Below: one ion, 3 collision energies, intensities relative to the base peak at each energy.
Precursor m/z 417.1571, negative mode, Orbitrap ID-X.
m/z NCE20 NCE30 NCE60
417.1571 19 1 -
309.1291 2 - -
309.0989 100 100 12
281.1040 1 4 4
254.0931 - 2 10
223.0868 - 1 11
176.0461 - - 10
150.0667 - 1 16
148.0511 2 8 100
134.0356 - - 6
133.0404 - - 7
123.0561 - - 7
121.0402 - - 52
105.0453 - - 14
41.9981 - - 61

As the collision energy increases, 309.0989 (C16H13N4O3-) gives way to 148.0511 (C7H6N3O-) as the dominant ion.
ADDUCT	[M-H]-
FRAGMENTS	309.0989 C16H13N4O3-, 176.0461 C8H6N3O2-, 150.0667 C7H8N3O-, 148.0511 C7H6N3O-, 121.0402 C6H5N2O-, 105.0453 C6H5N2-, 41.9981 CNO-
FORMULA	C23H22N4O4
SMILES	O=C(NCc1ccc(C(=O)N2CCc3c(nc[nH]c3=O)C2)cc1)OCc1ccccc1
